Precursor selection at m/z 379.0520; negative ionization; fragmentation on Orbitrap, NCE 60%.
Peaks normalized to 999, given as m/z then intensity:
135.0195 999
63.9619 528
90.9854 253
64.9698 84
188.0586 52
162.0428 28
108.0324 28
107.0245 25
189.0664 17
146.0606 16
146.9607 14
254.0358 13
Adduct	[M-H]-
Neutral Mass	380.0598
Formula	C17H17ClN2O4S
Groups	amide, benzene ring, pyridine, aryl chloride
Smiles	O=C(Nc1ccc(=O)n(Cc2ccccc2Cl)c1)C1CCS(=O)(=O)C1
